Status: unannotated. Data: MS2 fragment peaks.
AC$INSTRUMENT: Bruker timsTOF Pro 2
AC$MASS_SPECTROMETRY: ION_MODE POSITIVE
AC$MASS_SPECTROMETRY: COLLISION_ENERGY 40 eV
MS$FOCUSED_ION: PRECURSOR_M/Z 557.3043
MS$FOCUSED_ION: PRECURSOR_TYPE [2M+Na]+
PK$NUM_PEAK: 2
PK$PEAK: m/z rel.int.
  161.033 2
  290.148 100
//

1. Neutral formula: C13H21N3O3
2. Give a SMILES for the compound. C1CN(C(=O)NCc2ncoc2C)CCC1(C)OC
3. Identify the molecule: 4-methoxy-4-methyl-N-[(5-methyl-1,3-oxazol-4-yl)methyl]piperidine-1-carboxamide
